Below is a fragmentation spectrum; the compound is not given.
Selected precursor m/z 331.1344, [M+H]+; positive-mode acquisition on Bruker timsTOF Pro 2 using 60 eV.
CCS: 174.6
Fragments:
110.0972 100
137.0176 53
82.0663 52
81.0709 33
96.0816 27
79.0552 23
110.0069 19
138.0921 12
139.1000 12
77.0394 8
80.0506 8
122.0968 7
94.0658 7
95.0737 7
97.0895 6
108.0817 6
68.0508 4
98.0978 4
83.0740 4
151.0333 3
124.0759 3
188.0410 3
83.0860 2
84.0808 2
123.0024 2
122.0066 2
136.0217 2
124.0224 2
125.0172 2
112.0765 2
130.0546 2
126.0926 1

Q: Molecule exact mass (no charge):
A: 330.1263
Q: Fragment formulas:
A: 137.0176 C6H5N2S+; 110.0972 C7H12N+; 82.0663 C5H8N+
Q: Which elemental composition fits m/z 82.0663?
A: C5H8N+
Q: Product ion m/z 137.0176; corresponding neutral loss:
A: C9H14N4O
Q: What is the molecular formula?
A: C15H18N6OS
Q: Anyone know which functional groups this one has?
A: amide; tertiary amine; nitrile; piperidine; thiophene
Q: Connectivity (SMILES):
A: N#Cc1ccsc1NC(=O)CN1CCCCC1Cn1cncn1
